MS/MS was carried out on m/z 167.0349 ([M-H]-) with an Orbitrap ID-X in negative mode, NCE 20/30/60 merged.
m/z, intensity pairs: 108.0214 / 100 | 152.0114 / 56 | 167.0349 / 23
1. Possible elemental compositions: C8H8O4 (-0.5 ppm), C6H10F2OS (+0.8 ppm)
2. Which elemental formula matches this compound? C8H8O4
3. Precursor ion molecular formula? C8H7O4-
4. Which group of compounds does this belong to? Benzenoids > Benzene and substituted derivatives > Benzoic acids and derivatives
5. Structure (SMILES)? COc1ccc(O)c(C(=O)O)c1
6. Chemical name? 5-Methoxysalicylic acid
7. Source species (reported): Thalictrum fargesii, Conyza bonariensis
